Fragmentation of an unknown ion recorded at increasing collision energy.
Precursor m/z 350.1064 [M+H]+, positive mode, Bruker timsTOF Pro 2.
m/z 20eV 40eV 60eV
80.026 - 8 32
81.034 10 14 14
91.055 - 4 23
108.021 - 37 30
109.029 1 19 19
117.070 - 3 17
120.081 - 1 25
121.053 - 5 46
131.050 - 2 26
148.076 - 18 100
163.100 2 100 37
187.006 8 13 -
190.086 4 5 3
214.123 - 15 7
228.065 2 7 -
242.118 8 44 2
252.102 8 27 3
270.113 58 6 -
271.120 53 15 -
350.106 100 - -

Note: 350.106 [C17H20NO5S+] is the top peak at low CE, replaced by 148.076 [C9H10NO+] once the energy is high.
- Assign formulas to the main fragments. 271.120 C16H17NO3+; 270.113 C16H16NO3+; 252.102 C16H14NO2+; 242.118 C15H16NO2+; 214.123 C14H16NO+; 187.006 C7H7O4S+; 163.100 C10H13NO+; 148.076 C9H10NO+
- Predicted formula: C17H19NO5S
- What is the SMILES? CC1(C)Cc2cccc(NC(=O)c3ccc(CS(C)(=O)=O)o3)c2O1
